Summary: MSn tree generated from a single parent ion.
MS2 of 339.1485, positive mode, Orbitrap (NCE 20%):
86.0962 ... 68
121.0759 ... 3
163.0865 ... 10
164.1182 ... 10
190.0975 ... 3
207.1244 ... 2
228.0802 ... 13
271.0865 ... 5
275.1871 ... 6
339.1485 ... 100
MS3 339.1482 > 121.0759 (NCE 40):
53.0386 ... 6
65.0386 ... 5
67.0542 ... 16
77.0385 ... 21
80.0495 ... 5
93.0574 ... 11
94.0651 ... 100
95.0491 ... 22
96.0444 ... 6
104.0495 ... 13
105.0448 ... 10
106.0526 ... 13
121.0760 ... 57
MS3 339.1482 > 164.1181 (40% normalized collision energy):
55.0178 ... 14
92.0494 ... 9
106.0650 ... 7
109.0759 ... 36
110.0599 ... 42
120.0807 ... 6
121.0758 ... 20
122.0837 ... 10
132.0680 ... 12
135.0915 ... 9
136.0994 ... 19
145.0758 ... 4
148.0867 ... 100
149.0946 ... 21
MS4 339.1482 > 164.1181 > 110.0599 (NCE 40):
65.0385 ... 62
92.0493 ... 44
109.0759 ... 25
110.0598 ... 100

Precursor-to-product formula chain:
C15H23N4O3S+ -(C8H14N2O3S)-> C7H9N2+
C15H23N4O3S+ -(C6H9NO3S)-> C9H14N3+
Ionized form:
[M+H]+
What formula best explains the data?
C15H22N4O3S
Propose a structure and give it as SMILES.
Cc1cc2c(cc1NC(=O)NC1CCCC1)N(C)S(=O)(=O)N2C
